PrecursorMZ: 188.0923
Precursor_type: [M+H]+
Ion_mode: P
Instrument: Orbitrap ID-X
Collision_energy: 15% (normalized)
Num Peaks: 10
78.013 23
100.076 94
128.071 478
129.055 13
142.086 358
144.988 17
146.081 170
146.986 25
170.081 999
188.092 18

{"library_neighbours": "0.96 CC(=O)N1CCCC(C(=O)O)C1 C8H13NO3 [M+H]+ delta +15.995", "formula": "C8H13NO4", "fragments": "170.081 C8H12NO3+, 146.081 C6H12NO3+, 142.086 C7H12NO2+, 128.071 C6H10NO2+, 100.076 C5H10NO+", "groups": "carboxylic acid, amide, ketone", "smiles": "CC(=O)NC(C)C(=O)CCC(=O)O", "name": "Alaremycin 2"}
